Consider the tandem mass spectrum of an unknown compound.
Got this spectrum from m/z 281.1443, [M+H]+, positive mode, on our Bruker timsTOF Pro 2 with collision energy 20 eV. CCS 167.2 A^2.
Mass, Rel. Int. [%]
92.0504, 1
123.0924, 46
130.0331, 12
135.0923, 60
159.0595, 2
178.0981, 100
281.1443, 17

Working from [M+H]+: M = 281.1443 - 1.0073 = 280.1370 Da.
10 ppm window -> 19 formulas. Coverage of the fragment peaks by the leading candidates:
C10H21FN4O2S +0.4 ppm, 100%
C13H20N4OS +4.4 ppm, 100%
C10H18F2N4O3 +8.3 ppm, 100%
Peak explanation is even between C13H20N4OS and C10H18F2N4O3. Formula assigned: C13H20N4OS (+4.4 ppm, RDBE 6).
Candidate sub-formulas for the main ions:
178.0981 C9H12N3O+, loss of C4H9NS
135.0923 C8H11N2+, loss of C5H10N2OS
130.0331 C5H8NOS+, loss of C8H13N3
123.0924 C7H11N2+, loss of C6H10N2OS
Fragment-to-structure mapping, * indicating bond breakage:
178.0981 *C(=O)NCc1cccnc1N(C)C
135.0923 *Cc1cccnc1N(C)C
130.0331 *C(=O)N1CCSCC1
123.0924 *c1cccnc1N(C)C
Everything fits N-{[2-(dimethylamino)pyridin-3-yl]methyl}thiomorpholine-4-carboxamide, C13H20N4OS, SMILES CN(C)c1ncccc1CNC(=O)N1CCSCC1.
Closely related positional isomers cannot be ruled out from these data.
